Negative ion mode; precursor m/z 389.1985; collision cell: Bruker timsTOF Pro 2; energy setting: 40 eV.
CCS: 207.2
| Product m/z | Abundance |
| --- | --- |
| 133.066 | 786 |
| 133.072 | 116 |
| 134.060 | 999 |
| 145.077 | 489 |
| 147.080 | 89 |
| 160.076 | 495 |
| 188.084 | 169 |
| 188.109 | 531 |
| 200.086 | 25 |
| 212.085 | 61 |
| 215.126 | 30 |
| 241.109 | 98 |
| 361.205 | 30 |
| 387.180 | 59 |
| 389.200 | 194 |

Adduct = [M-H]-
Formula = C23H26N4O2
Fragments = 188.109 C12H14NO-; 134.060 C8H8NO-; 133.066 C9H9O-
Smiles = CN(C)c1cc(C#N)cc(C(=O)N2CCC(NC(=O)c3cccc(C)c3)CC2)c1
